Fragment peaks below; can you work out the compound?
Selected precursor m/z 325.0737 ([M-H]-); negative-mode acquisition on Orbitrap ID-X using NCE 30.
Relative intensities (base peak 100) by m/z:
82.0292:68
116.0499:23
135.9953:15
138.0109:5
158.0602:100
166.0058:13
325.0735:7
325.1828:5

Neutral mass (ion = [M-H]-): 325.0737 + 1.0073 = 326.0810 Da.
Elemental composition C18H15ClN2O2 (-3.8 ppm, RDBE 12), picked from 42 formulas within 5 ppm.
Breaking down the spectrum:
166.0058 C8H5ClNO-, loss of C10H9NO
158.0602 C10H8NO-, loss of C8H6ClNO
138.0109 C7H5ClN-, loss of C11H9NO2
116.0499 C8H6N-, loss of C10H8ClNO2
82.0292 C4H4NO-, loss of C14H10ClNO
Fragment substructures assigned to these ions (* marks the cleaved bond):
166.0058 *C(=O)NCc1ccc(Cl)cc1
158.0602 *c1c(-c2ccccc2)noc1C
138.0109 *NCc1ccc(Cl)cc1
82.0292 *c1noc(C)c1*
Hence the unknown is Cc1onc(-c2ccccc2)c1C(=O)NCc1ccc(Cl)cc1, corresponding to C18H15ClN2O2.
